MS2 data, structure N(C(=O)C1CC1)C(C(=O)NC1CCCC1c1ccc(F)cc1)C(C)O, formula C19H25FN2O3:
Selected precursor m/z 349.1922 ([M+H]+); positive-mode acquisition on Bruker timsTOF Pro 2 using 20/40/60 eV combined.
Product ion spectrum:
INTENSE (above 30% of base peak): 109.0455 [C7H6F+] 142.0872 [C7H12NO2+] 163.0928 [C11H12F+] 170.0825 [C8H12NO3+] 180.1192 [C11H15FN+] | MODERATE (5-30%): 124.0765 331.1837 [C19H24FN2O2+] 349.1926 [C19H26FN2O3+]
